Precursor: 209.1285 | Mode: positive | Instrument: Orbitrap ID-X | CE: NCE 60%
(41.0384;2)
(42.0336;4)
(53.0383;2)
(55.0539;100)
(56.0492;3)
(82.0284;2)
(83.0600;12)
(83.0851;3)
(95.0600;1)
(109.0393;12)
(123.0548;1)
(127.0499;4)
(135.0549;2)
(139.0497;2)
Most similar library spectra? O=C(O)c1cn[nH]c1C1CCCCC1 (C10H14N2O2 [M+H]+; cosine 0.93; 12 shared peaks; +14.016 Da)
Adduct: [M+H]+
Neutral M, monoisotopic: 208.1212
Formulas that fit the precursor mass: C11H16N2O2 (+0.2 ppm), C6H17ClN6 (+4.3 ppm)
Deduce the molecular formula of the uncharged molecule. C11H16N2O2
SMILES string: Cn1cc(C(=O)O)c(C2CCCCC2)n1
